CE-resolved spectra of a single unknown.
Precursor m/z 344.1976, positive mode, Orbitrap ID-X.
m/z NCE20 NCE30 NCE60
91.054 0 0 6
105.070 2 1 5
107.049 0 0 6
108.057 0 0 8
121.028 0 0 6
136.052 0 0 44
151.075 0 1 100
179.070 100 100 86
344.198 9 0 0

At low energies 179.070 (C10H11O3+) dominates the spectrum; 151.075 (C9H11O2+) does so at high energies.
adduct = [M+H]+
formula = C19H25N3O3
smiles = COc1cc(C)c(C(=O)N2CCCC2c2c(C)n[nH]c2C)cc1OC
